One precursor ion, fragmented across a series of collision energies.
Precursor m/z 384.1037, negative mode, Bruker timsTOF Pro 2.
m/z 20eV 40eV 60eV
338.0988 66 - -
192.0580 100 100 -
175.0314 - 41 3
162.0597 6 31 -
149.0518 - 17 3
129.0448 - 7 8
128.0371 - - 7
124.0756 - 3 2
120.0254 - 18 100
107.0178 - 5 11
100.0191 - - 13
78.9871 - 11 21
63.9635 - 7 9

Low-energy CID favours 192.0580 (C9H7FN3O-), whereas high-energy CID favours 120.0254 (C7H3FN-).
{"adduct": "[M+HCOO]-", "fragments": "338.0988 C15H17FN3O3S-, 192.0580 C9H7FN3O-, 175.0314 C9H4FN2O-, 162.0597 C6H12NO2S-, 149.0518 C8H6FN2-, 120.0254 C7H3FN-, 107.0178 C3H7O2S-, 100.0191 C7H2N-", "formula": "C15H18FN3O3S", "smiles": "CC1CCC(NC(=O)NCc2ccc(C#N)c(F)c2)CS1(=O)=O"}
